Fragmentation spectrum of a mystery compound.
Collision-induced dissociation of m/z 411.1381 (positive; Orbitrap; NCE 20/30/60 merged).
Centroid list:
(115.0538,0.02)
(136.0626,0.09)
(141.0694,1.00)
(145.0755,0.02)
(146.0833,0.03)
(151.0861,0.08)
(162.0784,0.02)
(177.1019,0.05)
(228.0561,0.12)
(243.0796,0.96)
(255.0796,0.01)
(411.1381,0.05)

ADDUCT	[M+H]+
FORMULA	C22H22N2O4S
SMILES	COc1ccc(N2CCCS2(=O)=O)cc1NC(=O)Cc1cccc2ccccc12
